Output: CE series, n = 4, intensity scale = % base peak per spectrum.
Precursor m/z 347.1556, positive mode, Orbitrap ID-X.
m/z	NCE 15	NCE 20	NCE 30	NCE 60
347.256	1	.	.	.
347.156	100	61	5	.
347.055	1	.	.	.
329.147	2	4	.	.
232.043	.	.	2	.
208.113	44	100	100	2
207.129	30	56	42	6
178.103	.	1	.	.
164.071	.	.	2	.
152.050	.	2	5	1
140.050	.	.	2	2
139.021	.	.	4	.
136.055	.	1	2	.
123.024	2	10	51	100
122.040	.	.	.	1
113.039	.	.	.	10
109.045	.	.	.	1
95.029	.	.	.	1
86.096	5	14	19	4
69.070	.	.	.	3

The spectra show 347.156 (C19H21F2N2O2+) as the strongest signal at low energy, with 123.024 (C7H4FO+) taking its place at high energy.
1. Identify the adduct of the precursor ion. [M+H]+
2. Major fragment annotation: 208.113 C12H15FNO+, 207.129 C12H16FN2+, 123.024 C7H4FO+, 86.096 C5H12N+
3. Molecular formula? C19H20F2N2O2
4. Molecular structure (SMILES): c1ccc(F)cc1C(=O)NCC(C)(C)CNC(=O)c1cccc(F)c1
5. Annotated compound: 3-fluoro-N-{3-[(3-fluorobenzoyl)amino]-2,2-dimethylpropyl}benzamide
